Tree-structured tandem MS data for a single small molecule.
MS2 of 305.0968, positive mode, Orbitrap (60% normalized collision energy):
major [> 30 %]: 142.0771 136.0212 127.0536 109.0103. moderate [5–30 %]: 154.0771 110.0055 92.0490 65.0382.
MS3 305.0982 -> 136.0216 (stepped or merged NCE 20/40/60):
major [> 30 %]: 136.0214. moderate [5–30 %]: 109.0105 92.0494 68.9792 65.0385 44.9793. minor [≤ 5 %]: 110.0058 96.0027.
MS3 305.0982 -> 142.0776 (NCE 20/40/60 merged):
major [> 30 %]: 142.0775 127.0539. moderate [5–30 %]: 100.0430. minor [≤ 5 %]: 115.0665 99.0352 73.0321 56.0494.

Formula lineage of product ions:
C13H14FN6S+ -(C7H5N3S)-> C6H9FN3+
Adduct: [M+H]+
Formula: C13H13FN6S
Smiles: CCc1ncnc(NCc2cn(-c3cccs3)nn2)c1F
